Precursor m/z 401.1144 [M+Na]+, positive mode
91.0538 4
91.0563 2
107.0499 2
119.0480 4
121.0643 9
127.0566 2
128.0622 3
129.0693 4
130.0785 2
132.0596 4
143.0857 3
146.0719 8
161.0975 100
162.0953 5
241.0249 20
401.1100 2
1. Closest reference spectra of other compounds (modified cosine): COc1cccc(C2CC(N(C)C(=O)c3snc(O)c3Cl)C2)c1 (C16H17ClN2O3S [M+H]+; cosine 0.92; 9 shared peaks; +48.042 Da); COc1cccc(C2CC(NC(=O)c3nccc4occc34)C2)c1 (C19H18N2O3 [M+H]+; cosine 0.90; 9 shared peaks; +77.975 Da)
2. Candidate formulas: C24H20F2S (-0.5 ppm), C18H22N2O5S (+0.6 ppm), C10H21ClF2N6O5 (+5.8 ppm), C11H27N2O8PS (+6.9 ppm); 132 CHNOPSFCl formulas within 10 ppm
3. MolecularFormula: C18H22N2O5S
4. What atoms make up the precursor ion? C18H22N2NaO5S+
5. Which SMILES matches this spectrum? C1CC1C(NC(=O)c1ccc(CNS(C)(=O)=O)o1)c1ccc(OC)cc1
6. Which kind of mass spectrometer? Bruker timsTOF Pro 2
7. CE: 40 eV
8. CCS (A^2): 200.0
